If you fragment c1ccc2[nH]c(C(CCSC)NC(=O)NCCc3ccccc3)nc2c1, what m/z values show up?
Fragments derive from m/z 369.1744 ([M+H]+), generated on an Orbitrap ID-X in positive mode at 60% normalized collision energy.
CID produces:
{61.0105, 100} C2H5S+
{157.0759, 37} C10H9N2+
{145.0759, 13} C9H9N2+
{119.0602, 8} C7H7N2+
{205.0795, 6} C11H13N2S+
{200.0818, 2} C11H10N3O+
